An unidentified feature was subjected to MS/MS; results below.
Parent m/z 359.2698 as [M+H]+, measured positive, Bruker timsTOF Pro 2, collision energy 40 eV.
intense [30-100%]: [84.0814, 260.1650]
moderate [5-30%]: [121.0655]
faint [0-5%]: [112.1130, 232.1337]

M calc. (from [M+H]+): 359.2698 - 1.0073 = 358.2625 Da
Elemental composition C22H34N2O2 (+1.4 ppm, RDBE 7), picked from 15 formulas within 10 ppm.
Peak-by-peak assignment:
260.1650 C16H22NO2+, loss of C6H13N
121.0655 C8H9O+, loss of C14H26N2O; methoxybenzyl
112.1130 C7H14N+, loss of C15H21NO2
84.0814 C5H10N+, loss of C17H25NO2; tetrahydropyridinium (piperidine type)
Fragment-to-structure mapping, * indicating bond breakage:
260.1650 *CCC1CCCCN1C(=O)Cc1ccc(OC)cc1
121.0655 *Cc1ccc(OC)cc1
112.1130 *CN1CCCCCC1
84.0814 *C1CCCCN1*
Our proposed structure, c1cc(OC)ccc1CC(=O)N1CCCCC1CCN1CCCCCC1, matches the formula C22H34N2O2.
